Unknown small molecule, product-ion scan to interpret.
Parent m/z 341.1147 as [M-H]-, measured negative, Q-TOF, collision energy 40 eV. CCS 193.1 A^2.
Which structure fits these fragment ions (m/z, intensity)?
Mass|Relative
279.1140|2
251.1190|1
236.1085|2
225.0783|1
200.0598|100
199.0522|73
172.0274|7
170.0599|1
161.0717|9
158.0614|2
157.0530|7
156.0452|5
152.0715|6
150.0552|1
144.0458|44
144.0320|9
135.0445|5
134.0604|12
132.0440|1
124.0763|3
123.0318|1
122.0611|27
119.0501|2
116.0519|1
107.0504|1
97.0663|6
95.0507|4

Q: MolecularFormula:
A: C18H18N2O5
Q: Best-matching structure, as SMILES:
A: O=C(NC(C(=O)O)c1ccc2c(c1)CCO2)c1noc2c1CCCC2
Q: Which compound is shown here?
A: 2-(2,3-dihydro-1-benzofuran-5-yl)-2-[(4,5,6,7-tetrahydro-1,2-benzoxazol-3-yl)formamido]acetic acid
